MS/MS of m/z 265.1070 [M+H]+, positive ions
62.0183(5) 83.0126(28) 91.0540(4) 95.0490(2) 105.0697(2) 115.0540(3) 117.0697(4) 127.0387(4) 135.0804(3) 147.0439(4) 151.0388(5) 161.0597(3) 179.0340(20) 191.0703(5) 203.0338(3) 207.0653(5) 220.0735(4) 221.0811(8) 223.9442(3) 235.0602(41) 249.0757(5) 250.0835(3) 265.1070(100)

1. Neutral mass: 264.0998
2. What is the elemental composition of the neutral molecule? C14H16O5
3. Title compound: 4,7,8-trimethoxy-3,5-dimethylchromen-2-one
4. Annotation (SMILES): COc1cc(C)c2c(OC)c(C)c(=O)oc2c1OC
5. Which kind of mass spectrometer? Orbitrap ID-X
6. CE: stepped or merged NCE 20/45/60
